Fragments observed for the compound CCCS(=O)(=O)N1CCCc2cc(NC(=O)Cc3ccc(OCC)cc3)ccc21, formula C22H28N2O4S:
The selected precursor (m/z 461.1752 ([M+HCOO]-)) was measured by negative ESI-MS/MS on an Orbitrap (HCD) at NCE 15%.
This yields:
107.0166  999, 415.1699  357, 44.9976  96, 307.1437  27, 63.9620  25
